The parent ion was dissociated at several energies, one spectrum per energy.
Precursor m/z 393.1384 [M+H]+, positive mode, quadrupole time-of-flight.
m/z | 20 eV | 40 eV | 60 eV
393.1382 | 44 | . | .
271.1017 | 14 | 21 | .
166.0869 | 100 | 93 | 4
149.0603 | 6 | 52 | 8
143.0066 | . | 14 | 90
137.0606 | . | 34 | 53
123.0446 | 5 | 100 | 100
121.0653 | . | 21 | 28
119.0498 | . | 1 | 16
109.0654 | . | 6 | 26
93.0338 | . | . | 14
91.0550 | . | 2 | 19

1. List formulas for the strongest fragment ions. 271.1017 C13H17ClFN2O+, 149.0603 C9H9O2+, 121.0653 C8H9O+, 93.0338 C6H5O+
2. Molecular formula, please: C20H22ClFN2O3
3. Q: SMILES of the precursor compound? CC(C)(CNC(=O)N1CCOc2cc(O)ccc2C1)c1cccc(Cl)c1F
